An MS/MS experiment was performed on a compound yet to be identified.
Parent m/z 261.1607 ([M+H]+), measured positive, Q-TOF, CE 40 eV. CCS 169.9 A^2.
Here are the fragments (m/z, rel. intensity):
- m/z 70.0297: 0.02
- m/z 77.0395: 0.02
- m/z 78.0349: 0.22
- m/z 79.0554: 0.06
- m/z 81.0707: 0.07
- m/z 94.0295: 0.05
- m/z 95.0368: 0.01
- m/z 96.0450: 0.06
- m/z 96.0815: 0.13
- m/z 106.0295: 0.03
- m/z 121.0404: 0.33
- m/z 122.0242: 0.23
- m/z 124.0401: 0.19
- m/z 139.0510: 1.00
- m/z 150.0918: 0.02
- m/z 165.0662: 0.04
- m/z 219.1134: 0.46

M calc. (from [M+H]+): 261.1607 - 1.0073 = 260.1534 Da
9 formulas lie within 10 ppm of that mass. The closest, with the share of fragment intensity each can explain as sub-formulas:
C12H21FN2O3 -0.8 ppm, 20%
C15H20N2O2 +3.6 ppm, 98%
C10H21ClN6 +6.9 ppm, 38%
C10H20F4N2O +8.6 ppm, 25%
C8H17FN8O +9.6 ppm, 38%
Flag: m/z 70.0297 has no C10H21ClN6-derived formula; C15H20N2O2 gives C3H4NO+.
Top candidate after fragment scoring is C15H20N2O2 at +3.6 ppm with RDBE 7.
Peak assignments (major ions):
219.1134 C12H15N2O2+, loss of propene (C3H6)
139.0510 C6H7N2O2+, loss of C9H14
122.0242 C6H4NO2+, loss of C9H17N
121.0404 C6H5N2O+, loss of C9H16O
78.0349 C5H4N+, loss of C10H17NO2
Substructures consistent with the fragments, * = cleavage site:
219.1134 *Oc1ccc(C(=O)NC2CC=CCC2)cn1
139.0510 *NC(=O)c1ccc(O*)nc1
122.0242 *Oc1ccc(C(*)=O)cn1
121.0404 *NC(=O)c1ccc(*)nc1
Answer: C15H20N2O2, CC(C)Oc1ccc(C(=O)NC2CC=CCC2)cn1
